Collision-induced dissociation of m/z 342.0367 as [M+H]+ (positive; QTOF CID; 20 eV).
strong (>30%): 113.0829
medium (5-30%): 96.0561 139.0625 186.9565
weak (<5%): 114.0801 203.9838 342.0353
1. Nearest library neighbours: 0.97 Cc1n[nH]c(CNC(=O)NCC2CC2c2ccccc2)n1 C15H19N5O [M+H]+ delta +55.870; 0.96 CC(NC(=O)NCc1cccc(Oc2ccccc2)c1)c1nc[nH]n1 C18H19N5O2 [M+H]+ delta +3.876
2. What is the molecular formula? C12H13BrFN5O
3. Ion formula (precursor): C12H14BrFN5O+
4. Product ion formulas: 186.9565 C7H5BrF+, 139.0625 C5H7N4O+, 113.0829 C4H9N4+, 96.0561 C4H6N3+
5. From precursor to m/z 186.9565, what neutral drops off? C5H9N5O
6. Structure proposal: Cc1n[nH]c(CNC(=O)NCc2ccc(F)cc2Br)n1
7. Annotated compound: 1-[(2-bromo-4-fluorophenyl)methyl]-3-[(3-methyl-1H-1,2,4-triazol-5-yl)methyl]urea
